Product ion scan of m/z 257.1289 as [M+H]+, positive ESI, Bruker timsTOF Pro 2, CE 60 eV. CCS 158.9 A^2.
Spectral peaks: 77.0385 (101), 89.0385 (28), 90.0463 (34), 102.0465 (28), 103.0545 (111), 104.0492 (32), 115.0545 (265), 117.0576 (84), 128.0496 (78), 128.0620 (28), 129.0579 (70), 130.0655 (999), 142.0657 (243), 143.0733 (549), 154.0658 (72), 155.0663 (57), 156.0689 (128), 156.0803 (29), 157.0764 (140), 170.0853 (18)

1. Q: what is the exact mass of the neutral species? 256.1212
2. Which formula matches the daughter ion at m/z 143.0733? C10H9N+
3. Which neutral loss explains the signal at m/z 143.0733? C5H8NO2
4. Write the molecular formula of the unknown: C15H16N2O2
5. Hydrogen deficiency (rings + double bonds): 9
6. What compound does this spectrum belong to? 1-hydroxy-N-methyl-N-[(quinolin-4-yl)methyl]cyclopropane-1-carboxamide
7. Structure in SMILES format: CN(Cc1ccnc2ccccc12)C(=O)C1(O)CC1
